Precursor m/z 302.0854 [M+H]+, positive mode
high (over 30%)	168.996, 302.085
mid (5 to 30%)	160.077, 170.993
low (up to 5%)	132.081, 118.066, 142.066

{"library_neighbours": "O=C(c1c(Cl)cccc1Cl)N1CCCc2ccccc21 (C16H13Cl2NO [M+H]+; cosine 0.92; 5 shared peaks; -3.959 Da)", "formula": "C16H15NO3S", "precursor_ion": "C16H16NO3S+", "smiles": "CC1Cc2ccccc2N1C(=O)c1ccc(C(=O)OC)s1", "instrument": "Bruker timsTOF Pro 2", "collision_energy": "20 eV", "ccs": "167.8"}
